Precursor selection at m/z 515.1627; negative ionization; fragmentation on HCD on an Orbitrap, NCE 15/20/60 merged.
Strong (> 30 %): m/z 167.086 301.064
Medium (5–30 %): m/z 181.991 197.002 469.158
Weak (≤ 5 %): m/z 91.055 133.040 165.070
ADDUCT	[M+HCOO]-
FORMULA	C28H26N2O3S
SMILES	c1ccccc1CCNS(=O)(=O)c1ccc(NC(=O)C(c2ccccc2)c2ccccc2)cc1
